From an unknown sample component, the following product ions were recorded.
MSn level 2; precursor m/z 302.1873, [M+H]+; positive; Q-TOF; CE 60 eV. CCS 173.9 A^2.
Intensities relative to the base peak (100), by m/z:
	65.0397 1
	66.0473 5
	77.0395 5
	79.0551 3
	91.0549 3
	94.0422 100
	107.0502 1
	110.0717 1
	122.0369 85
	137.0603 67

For [M+H]+ the neutral molecule weighs 302.1873 - 1.0073 = 301.1800.
Elemental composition C17H23N3O2 (+3.3 ppm, RDBE 8), picked from 16 formulas within 10 ppm.
Identify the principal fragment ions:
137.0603 C8H9O2+, loss of C9H15N3
91.0549 C7H7+, loss of C10H17N3O2; benzyl/tropylium
77.0395 C6H5+, loss of C11H19N3O2; phenyl
66.0473 C5H6+, loss of C12H18N3O2
Formula C17H23N3O2 - structure COc1ccc(CNc2cnn(C3CCCC3)c2C)cc1O.
